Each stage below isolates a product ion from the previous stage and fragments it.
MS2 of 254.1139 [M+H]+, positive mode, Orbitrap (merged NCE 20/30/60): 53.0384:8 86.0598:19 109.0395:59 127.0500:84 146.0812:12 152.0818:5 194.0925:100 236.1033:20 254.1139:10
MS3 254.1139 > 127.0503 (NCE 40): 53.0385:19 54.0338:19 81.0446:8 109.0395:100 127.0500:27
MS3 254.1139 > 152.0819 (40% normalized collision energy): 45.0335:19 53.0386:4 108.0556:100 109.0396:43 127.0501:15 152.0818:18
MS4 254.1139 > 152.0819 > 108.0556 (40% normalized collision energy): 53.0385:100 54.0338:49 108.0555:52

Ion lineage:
C11H16N3O4+ -(C4H6O3)-> C7H10N3O+ -(C2H4O)-> C5H6N3+
Suggest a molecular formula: C11H15N3O4
Predicted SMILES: Cc1cn[nH]c1C(=O)N1CCOCC1CC(=O)O
